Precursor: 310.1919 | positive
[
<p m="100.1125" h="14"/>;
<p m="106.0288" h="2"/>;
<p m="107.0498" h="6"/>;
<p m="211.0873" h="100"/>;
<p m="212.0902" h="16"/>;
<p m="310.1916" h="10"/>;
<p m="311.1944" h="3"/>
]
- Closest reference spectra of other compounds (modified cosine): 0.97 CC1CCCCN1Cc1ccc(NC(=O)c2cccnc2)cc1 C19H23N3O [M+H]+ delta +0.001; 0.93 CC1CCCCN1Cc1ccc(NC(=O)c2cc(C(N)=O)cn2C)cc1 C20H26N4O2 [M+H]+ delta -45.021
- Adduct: [M+H]+
- Molecule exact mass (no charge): 309.1841
- Formulas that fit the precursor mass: C19H23N3O (+1.7 ppm), C9H24FN9S (-4.3 ppm), C15H29ClFNO2 (-8.0 ppm); 16 CHNOPSFCl formulas within 10 ppm
- State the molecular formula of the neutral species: C19H23N3O
- Formula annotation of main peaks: 211.0873 C13H11N2O+, 100.1125 C6H14N+
- SMILES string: C(=O)(Nc1ccc(CN2CCCCC2C)cc1)c1ccncc1
- MS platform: Bruker timsTOF Pro 2
- CE: 20 eV
- CCS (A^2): 185.4
